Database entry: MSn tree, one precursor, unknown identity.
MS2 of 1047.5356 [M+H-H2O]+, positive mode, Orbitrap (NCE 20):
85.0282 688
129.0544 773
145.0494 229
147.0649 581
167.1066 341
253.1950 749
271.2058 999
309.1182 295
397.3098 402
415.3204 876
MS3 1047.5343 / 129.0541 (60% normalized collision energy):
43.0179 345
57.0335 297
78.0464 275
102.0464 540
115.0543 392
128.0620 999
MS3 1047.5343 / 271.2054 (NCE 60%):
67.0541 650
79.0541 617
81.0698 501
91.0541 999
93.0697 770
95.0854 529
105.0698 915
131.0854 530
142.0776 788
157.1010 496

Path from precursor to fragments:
C51H83O22+, minus C45H74O19 gives C6H9O3+
FORMULA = C51H84O23
SMILES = CC(CCC1(O)OC2CC3C4CC=C5CC(OC6OC(CO)C(O)C(OC7OC(CO)C(O)C(O)C7O)C6OC6OC(C)C(O)C(O)C6O)CCC5(C)C4CCC3(C)C2C1C)COC1OC(CO)C(O)C(O)C1O
NAME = Protogracillin
